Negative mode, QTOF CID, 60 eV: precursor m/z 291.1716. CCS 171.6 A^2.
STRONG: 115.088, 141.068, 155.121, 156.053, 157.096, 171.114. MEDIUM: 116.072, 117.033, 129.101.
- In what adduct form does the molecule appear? [M-H]-
- Candidate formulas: C16H24N2O3 (+0.6 ppm), C9H24N8OS (-1.7 ppm), C15H29ClO3 (-5.6 ppm), C16H24F4 (-8.7 ppm); 14 CHNOPSFCl formulas within 10 ppm
- Formula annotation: C16H24N2O3
- State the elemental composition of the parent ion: C16H23N2O3-
- Give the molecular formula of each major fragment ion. 171.114 C8H15N2O2-, 156.053 C6H8N2O3-, 115.088 C5H11N2O-
- From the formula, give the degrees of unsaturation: 6
- Canonical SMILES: CC(O)CNC(=O)C(NC(=O)Cc1ccccc1)C(C)C
